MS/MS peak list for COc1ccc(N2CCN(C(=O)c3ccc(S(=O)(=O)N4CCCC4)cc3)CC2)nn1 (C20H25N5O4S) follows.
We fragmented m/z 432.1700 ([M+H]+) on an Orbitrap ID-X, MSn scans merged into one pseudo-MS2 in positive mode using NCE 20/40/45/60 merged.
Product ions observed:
strong (>30%): 174.0913 238.0532 432.1694
medium (5-30%): 91.0541 104.0494 105.0334 118.0650 146.0963
